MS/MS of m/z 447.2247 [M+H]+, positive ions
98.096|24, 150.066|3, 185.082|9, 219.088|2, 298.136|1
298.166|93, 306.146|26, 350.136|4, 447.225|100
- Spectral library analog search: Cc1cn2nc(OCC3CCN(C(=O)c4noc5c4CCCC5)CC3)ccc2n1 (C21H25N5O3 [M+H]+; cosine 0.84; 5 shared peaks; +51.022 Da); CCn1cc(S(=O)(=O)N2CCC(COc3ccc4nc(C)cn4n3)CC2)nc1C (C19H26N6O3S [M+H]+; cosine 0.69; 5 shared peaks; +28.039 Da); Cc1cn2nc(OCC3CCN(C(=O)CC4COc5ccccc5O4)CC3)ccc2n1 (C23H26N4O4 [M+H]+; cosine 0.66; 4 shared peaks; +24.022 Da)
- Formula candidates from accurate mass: C23H26N8O2 (-1.0 ppm), C18H37F2N2O4PS (-1.2 ppm), C16H31N8O5P (+4.3 ppm); 79 CHNOPSFCl formulas within 5 ppm
- Based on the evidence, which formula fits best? C23H26N8O2
- Annotated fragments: 298.166 C16H20N5O+, 185.082 C10H9N4+, 98.096 C6H12N+
- Structural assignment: Cc1cn2nc(OCC3CCN(C(=O)c4ccc(-n5nc(C)cc5C)nn4)CC3)ccc2n1
- MS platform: Orbitrap ID-X
- Energy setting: NCE 20%
